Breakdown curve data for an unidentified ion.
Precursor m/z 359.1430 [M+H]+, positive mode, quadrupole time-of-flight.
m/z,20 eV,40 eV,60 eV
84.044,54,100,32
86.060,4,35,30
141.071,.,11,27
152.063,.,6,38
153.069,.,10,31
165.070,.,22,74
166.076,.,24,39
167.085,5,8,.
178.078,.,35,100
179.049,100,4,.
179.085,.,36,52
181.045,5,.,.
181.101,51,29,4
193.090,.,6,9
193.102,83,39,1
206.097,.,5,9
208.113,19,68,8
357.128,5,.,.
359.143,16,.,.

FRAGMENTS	208.113 C15H14N+; 193.102 C15H13+; 181.101 C14H13+; 179.085 C6H15N2O2S+; 178.078 C14H10+; 166.076 C5H14N2O2S+; 165.070 C13H9+; 153.069 C4H13N2O2S+
FORMULA	C19H22N2O3S
SMILES	O=S(=O)(N1CC=C(c2cccc3ccccc23)CC1)N1CCOCC1
